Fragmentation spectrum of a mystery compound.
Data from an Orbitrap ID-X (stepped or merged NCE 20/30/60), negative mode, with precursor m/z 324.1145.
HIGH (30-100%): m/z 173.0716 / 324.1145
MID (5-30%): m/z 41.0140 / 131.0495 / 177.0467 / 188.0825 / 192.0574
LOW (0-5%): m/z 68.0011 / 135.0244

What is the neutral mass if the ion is [M-H]-? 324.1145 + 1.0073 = 325.1218 Da.
Mass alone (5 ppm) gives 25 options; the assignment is C18H16FN3O2, error -2.7 ppm, RDBE 12.
Which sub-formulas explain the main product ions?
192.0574 C9H7FN3O-, loss of C9H8O
188.0825 C10H10N3O-, loss of C8H5FO
177.0467 C9H6FN2O-, loss of C9H9NO
68.0011 C2N2O-, loss of C16H15FNO
41.0140 CHN2-, loss of C17H14FNO2
Fragmentation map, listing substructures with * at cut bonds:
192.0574 *Nc1nnc(Cc2ccc(F)cc2)o1
177.0467 *c1nnc(Cc2ccc(F)cc2)o1
68.0011 *c1nnc(*)o1
Match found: C18H16FN3O2 / Cc1ccc(CC(=O)Nc2nnc(Cc3ccc(F)cc3)o2)cc1
